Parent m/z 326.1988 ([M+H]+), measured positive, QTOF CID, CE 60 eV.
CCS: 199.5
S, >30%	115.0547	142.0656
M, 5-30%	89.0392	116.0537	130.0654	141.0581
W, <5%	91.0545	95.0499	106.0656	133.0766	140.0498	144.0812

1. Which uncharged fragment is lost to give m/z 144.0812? C8H14N4O
2. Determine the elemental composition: C18H23N5O
3. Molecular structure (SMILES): CN(C)Cc1cn(-c2ccc(CNC(=O)C=C3CCC3)cc2)nn1
